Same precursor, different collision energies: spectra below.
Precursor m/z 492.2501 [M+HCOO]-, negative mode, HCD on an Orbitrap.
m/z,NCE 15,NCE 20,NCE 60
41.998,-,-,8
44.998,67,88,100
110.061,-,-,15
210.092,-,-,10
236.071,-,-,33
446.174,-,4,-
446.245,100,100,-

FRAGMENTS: 446.245 C27H32N3O3-; 236.071 C15H10NO2-; 110.061 C6H8NO-
FORMULA: C27H33N3O3
SMILES: CC1CCN(C(=O)C2CCN(C(=O)Nc3cccc(-c4ccc5c(c4)CCO5)c3)CC2)CC1
